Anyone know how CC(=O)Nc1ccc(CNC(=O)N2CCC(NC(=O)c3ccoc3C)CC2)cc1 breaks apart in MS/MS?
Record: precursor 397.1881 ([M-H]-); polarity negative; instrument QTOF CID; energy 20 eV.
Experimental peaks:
>30% at m/z 207.114 397.188.
5-30% at m/z 250.119 189.068.
Collision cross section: 192.1
